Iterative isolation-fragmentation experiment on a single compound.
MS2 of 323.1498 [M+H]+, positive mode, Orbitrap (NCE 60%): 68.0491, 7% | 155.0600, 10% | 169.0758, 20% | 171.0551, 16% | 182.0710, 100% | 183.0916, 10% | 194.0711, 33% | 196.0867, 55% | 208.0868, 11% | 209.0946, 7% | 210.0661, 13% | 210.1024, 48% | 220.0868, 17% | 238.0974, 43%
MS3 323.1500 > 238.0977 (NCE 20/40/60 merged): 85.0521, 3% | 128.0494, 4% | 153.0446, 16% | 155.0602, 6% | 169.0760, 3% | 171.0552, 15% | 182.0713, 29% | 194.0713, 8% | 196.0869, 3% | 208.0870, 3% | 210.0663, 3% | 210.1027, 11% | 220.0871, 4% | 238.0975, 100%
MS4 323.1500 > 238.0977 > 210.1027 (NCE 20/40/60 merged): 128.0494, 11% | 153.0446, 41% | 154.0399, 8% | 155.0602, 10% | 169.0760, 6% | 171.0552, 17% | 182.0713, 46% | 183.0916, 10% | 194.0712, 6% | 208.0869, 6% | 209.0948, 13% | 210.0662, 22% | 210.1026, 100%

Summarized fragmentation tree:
C18H19N4O2+ -(C4H7NO)-> C14H12N3O+ -(CO)-> C13H12N3+
1. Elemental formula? C18H18N4O2
2. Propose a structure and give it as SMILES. N#Cc1cc2ccccc2nc1N1CCOC(C(=O)NC2CC2)C1
3. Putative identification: 4-(3-cyanoquinolin-2-yl)-N-cyclopropylmorpholine-2-carboxamide
